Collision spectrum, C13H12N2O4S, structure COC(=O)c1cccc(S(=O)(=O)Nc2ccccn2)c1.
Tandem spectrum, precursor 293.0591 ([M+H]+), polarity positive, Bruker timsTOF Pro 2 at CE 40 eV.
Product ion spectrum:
67.0419	264;
77.0389	80 = C6H5+;
94.0528	1000 = C5H6N2+;
103.0180	179 = C7H3O+;
120.0207	118 = C7H4O2+;
135.0445	390 = C8H7O2+;
168.0686	101;
169.0760	108
Collision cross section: 164.7
